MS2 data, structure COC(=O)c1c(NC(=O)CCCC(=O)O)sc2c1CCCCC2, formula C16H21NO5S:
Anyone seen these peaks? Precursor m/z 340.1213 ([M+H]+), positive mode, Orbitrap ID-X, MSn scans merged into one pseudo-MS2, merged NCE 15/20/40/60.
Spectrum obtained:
43.0178: 4; 55.0178: 13; 87.0439: 22; 115.0541: 5; 117.0698: 4; 140.0163: 10; 194.0633: 39; 206.0997: 12; 220.0426: 6; 226.0897: 12; 234.0947: 6; 236.0739: 31; 262.0895: 19; 290.0846: 100; 308.0952: 94; 340.1207: 7
